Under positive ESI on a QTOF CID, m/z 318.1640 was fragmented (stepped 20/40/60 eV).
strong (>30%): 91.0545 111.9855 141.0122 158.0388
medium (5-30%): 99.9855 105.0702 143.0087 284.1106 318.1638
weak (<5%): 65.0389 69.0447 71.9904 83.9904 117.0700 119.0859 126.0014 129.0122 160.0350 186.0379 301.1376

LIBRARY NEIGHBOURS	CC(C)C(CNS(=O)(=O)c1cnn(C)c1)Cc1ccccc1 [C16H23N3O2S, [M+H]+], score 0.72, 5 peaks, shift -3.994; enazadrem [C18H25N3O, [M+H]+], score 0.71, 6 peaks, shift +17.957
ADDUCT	[M+H]+
CANDIDATE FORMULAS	C17H23N3OS (+1.7 ppm), C14H24FN3O2S (-1.9 ppm), C14H21F2N3O3 (+5.1 ppm), C18H24NO2P (+7.1 ppm), C8H22F2N7O2P (+8.4 ppm); 30 CHNOPSFCl formulas within 10 ppm
FORMULA	C17H23N3OS
FRAGMENTS	284.1106 C17H18NOS+; 158.0388 C5H8N3OS+; 141.0122 C5H5N2OS+; 111.9855 C4H2NOS+; 91.0545 C7H7+
DIAGNOSTIC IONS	91.0545 = benzyl/tropylium
SMILES	CCCC(CCc1ccccc1)NC(=O)c1csc(CN)n1
